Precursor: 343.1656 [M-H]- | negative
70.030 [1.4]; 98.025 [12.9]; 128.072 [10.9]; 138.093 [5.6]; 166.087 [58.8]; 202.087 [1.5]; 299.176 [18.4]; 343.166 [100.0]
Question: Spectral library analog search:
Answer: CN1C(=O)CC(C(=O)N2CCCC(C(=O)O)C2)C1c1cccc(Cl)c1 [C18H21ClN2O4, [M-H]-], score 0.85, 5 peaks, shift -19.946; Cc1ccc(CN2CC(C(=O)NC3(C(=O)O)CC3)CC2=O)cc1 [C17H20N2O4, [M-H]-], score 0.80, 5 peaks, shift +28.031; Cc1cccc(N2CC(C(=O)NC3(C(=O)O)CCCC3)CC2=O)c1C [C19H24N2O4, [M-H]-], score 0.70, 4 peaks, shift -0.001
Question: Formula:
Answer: C19H24N2O4
Question: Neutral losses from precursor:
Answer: CO2 (carbon dioxide) to 299.176
Question: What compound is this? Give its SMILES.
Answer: CC(c1ccccc1)N1CC(C(=O)N2CCCC(C(=O)O)C2)CC1=O
Question: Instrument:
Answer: Bruker timsTOF Pro 2
Question: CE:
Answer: stepped 20/40/60 eV
Question: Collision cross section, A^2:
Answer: 191.9
